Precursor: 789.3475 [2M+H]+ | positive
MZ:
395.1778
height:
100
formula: C20H24F2N2O4
rdbe: 9
instrument: Bruker timsTOF Pro 2
collision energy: 20 eV
ccs: 273.1
